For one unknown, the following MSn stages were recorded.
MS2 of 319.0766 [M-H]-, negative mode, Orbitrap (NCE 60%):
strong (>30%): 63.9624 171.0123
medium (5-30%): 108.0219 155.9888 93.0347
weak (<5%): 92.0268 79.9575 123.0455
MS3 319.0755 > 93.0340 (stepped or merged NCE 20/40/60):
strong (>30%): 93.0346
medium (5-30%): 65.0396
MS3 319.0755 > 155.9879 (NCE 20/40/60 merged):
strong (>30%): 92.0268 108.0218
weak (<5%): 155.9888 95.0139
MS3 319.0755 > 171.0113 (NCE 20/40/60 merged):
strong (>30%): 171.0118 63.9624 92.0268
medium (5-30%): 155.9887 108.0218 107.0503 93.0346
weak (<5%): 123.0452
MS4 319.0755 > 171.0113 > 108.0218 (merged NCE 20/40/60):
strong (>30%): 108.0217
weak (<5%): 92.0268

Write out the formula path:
C15H15N2O4S- -(C9H10N2O3S)-> C6H5O-
C15H15N2O4S- -(C9H11N2O)-> C6H4O3S-
C15H15N2O4S- -(C8H8N2O)-> C7H7O3S-
{"formula": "C15H16N2O4S", "smiles": "COc1ccc(S(=O)(=O)NNC(=O)c2ccccc2C)cc1"}
